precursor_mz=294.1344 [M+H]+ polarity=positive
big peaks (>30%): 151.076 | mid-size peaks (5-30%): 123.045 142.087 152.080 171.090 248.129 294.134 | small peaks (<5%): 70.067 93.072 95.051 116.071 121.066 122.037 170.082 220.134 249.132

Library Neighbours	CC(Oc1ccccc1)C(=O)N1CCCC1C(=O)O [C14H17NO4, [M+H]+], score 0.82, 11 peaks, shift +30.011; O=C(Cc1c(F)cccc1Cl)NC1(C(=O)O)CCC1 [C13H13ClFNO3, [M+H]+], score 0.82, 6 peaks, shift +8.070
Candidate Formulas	C16H15N5O (-1.8 ppm), C15H19NO5 (+2.7 ppm), C10H20ClF4N3 (-3.6 ppm); 23 CHNOPSFCl formulas within 10 ppm
Formula	C15H19NO5
Fragments	248.129 C14H18NO3+, 171.090 C8H13NO3+, 151.076 C9H11O2+, 142.087 C7H12NO2+, 123.045 C7H7O2+, 121.066 C8H9O+, 116.071 C5H10NO2+, 95.051 C6H7O+
Neutral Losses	CH2O2 (formic acid (or H2O + CO)) to 248.129
Groups	carboxylic acid; amide; methoxy; benzene ring
Smiles	COc1ccccc1OC(C)C(=O)NC(C(=O)O)C1CC1
Instrument	Bruker timsTOF Pro 2
Collision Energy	20 eV
Ccs	166.3
